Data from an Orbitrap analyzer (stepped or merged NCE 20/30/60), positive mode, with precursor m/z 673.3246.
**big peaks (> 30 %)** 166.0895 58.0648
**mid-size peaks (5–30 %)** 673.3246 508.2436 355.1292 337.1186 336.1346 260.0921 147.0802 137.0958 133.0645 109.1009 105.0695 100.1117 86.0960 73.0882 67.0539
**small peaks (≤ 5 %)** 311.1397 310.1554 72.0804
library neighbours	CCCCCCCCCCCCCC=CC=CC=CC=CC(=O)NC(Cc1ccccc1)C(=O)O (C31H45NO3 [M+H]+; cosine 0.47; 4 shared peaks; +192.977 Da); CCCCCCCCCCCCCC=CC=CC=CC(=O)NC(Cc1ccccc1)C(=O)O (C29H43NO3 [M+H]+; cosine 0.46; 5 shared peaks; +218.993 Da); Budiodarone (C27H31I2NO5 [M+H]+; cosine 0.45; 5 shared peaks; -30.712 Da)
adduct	[M+H-H2O]+
formula	C34H50N4O9S
class	Macrolide lactams
smiles	CCN(CC)CCS(=O)(=O)C1CCN2C(=O)c3coc(n3)CC(=O)CC(O)C=C(C)C=CCNC(=O)C=CC(C)C(C(C)C)OC(=O)C12
name	Dalfopristin
